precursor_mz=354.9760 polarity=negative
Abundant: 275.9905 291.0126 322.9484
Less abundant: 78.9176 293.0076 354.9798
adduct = [M-H]-
neutral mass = 355.9830
formula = C13H13BrN2O3S
neutral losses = CH4O (methanol) to 322.9484
groups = methoxy; sulfonamide; benzene ring; pyridine; aryl bromide
smiles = COc1ccc(Br)cc1S(=O)(=O)Nc1ncccc1C
instrument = Bruker timsTOF Pro 2
collision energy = 20 eV
ccs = 166.8
